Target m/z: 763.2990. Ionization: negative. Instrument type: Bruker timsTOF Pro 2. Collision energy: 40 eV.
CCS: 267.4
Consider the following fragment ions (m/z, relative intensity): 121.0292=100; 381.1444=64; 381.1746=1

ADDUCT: [2M-H]-
FORMULA: C21H22N2O5
FRAGMENTS: 381.1444 C21H21N2O5-; 121.0292 C7H5O2-
GROUPS: amide, lactam, phenol, methoxy, benzene ring
SMILES: C1C(C(=O)N2CCOc3cc(O)ccc3C2)CC(=O)N1c1ccccc1OC
